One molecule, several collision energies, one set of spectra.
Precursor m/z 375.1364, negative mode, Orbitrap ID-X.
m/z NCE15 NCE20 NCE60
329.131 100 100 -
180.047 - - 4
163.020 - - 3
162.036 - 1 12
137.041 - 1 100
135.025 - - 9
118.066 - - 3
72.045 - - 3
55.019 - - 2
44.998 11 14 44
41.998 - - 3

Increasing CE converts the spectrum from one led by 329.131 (C18H18FN2O3-) to one led by 137.041 (C8H6FO-).
1. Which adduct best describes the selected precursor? [M+HCOO]-
2. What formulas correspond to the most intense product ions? 329.131 C18H18FN2O3-, 162.036 C9H5FNO-, 137.041 C8H6FO-
3. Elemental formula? C18H19FN2O3
4. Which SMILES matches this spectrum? O=C(NCC(CO)Cc1cccnc1)C1Cc2cc(F)ccc2O1
